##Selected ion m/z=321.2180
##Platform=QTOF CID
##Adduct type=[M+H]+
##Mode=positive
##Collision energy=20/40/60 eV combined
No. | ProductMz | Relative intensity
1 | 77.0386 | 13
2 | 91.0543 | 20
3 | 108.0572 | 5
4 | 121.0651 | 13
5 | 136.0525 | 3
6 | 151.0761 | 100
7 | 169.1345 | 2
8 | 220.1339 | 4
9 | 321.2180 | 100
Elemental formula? C18H28N2O3. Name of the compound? N-{1-[(3,5-dimethoxyphenyl)methyl]pyrrolidin-3-yl}-2,2-dimethylpropanamide. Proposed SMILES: COc1cc(CN2CCC(NC(=O)C(C)(C)C)C2)cc(OC)c1.
